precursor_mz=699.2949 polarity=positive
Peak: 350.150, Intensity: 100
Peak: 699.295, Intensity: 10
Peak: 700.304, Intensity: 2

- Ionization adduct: [2M+H]+
- Which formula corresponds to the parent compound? C20H19N3O3
- Key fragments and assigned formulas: 350.150 C20H20N3O3+
- Which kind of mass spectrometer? Bruker timsTOF Pro 2
- Which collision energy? 20 eV
- Collision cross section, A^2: 250.0
